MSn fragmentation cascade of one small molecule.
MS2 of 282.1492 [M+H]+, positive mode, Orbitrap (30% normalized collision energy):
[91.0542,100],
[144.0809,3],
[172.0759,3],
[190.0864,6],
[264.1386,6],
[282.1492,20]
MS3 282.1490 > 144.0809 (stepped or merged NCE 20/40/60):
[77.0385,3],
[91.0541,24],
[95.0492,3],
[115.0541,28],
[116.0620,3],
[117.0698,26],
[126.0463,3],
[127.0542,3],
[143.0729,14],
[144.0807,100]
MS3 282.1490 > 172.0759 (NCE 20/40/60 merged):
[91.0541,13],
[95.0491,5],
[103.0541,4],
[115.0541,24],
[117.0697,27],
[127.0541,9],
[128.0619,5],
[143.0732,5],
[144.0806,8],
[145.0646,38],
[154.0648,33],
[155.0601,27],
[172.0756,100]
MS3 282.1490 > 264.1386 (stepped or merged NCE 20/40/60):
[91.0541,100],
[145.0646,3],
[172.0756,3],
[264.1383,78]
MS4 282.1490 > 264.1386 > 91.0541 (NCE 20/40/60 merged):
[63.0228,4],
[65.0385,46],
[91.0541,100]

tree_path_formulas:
C18H20NO2+ -(C8H10O2)-> C10H10N+
C18H20NO2+ -(C7H10O)-> C11H10NO+
C18H20NO2+ -(H2O)-> C18H18NO+ -(C11H11NO)-> C7H7+
Predicted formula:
C18H19NO2
Report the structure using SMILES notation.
O=C(O)C1CN(Cc2ccccc2)CC1c1ccccc1
